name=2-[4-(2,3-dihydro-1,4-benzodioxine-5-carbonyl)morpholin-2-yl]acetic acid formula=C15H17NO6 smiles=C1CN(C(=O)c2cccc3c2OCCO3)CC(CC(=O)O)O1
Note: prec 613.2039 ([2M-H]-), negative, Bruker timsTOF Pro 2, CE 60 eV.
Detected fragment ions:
+++ (30-100%): 179.0352, 135.0451, 306.0994
++ (5-30%): 218.0815, 180.0563, 232.0974
Ion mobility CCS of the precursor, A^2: 233.4
